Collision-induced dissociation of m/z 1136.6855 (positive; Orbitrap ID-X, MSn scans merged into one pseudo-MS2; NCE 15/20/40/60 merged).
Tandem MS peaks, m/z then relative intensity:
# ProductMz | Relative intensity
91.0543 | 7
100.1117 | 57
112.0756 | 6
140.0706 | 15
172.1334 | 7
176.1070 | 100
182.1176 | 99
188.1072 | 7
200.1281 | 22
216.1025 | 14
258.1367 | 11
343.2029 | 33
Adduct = [M+NH4]+
Formula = C60H90N6O14
Fragments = 176.1070 C11H14NO+, 91.0543 C7H7+
Class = Peptidomimetics / Depsipeptides
Smiles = CC(C)CC1C(=O)OC(Cc2ccc(N3CCOCC3)cc2)C(=O)N(C)C(CC(C)C)C(=O)OC(C)C(=O)N(C)C(CC(C)C)C(=O)OC(Cc2ccc(N3CCOCC3)cc2)C(=O)N(C)C(CC(C)C)C(=O)OC(C)C(=O)N1C
Name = Emodepside
